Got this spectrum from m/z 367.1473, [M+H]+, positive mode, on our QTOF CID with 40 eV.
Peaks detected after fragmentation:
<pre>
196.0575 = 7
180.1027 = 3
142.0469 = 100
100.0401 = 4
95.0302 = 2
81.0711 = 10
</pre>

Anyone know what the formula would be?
C18H20F2N2O4
Structure, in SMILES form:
Fc1ccc(N2CC(C(=O)NC3CCC(C(=O)O)CC3)CC2=O)c(F)c1
